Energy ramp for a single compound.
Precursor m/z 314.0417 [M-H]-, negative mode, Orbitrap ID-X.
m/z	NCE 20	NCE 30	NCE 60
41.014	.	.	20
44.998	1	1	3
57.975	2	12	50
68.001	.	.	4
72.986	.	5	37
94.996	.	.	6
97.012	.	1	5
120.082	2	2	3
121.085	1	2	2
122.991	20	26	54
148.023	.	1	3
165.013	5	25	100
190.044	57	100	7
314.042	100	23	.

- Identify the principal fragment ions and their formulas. 190.044 C9H8N3S-, 122.991 C6H3OS-
- Which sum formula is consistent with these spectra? C15H13N3OS2
- Structure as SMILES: O=C(Cc1cccs1)Nc1nnc(Cc2ccccc2)s1
